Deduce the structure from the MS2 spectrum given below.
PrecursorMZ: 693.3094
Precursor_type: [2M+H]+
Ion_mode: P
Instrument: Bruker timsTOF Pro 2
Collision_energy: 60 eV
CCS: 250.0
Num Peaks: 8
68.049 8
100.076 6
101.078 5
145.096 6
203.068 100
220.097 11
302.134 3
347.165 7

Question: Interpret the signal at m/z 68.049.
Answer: C4H6N+
Question: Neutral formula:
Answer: C16H21F3N2O3
Question: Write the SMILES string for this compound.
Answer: FC(F)(F)COc1cc(C)ccc1CNC(=O)C1CC(OC)CN1
